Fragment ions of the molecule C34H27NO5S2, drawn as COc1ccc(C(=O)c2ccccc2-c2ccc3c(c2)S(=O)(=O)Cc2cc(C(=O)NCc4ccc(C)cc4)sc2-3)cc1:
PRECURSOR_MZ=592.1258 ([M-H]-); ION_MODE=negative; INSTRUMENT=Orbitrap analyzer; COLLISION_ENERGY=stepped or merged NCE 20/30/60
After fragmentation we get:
peaks:
  445.0558: 1000  # C25H17O4S2-
  592.1235: 691  # C34H26NO5S2-
  366.0704: 342  # C24H14O2S-
  245.0555: 240
  381.0939: 178  # C25H17O2S-
  93.0341: 103  # C6H5O-
  528.1616: 73  # C34H26NO3S-
  365.0631: 72  # C24H13O2S-
  82.0293: 59
  349.0669: 59
  347.1070: 56
  206.1186: 50
  263.0663: 47
